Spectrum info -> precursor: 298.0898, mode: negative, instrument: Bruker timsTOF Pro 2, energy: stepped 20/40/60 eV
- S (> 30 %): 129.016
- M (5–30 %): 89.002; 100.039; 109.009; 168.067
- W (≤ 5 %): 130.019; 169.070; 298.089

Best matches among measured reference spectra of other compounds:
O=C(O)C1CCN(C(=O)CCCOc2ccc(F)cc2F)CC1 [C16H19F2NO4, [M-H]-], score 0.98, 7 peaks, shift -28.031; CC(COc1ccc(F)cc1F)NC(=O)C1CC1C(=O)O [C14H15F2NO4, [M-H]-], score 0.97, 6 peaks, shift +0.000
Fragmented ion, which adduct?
[M-H]-
Exact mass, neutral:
299.0969
What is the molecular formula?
C14H15F2NO4
Identify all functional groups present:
carboxylic acid; amide; benzene ring; aryl fluoride
Compound:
1-[4-(2,4-difluorophenoxy)butanamido]cyclopropane-1-carboxylic acid
Report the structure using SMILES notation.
O=C(CCCOc1ccc(F)cc1F)NC1(C(=O)O)CC1
